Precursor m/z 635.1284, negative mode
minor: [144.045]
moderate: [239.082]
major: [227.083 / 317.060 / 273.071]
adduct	[2M-H]-
neutral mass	318.0674
formula	C15H14N2O4S
fragments	317.060 C15H13N2O4S-, 239.082 C14H11N2O2-, 227.083 C13H11N2O2-
smiles	O=C(NC1(C(=O)O)CCSC1)c1cc2ccccc2c(=O)[nH]1
instrument	Bruker timsTOF Pro 2
collision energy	40 eV
ccs	241.8
